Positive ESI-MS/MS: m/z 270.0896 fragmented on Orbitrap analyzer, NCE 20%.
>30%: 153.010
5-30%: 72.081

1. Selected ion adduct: [M+H]+
2. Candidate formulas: C6H16ClN7OS (-0.9 ppm), C14H11F4N (-1.6 ppm), C13H16ClNO3 (+1.7 ppm), C9H17FNO5P (-1.9 ppm), C9H9F2N7O (-5.0 ppm); 14 CHNOPSFCl formulas within 5 ppm
3. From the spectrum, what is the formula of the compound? C13H16ClNO3
4. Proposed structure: CN(C(=O)c1ccc(C)cc1Cl)C(CC)C(=O)O
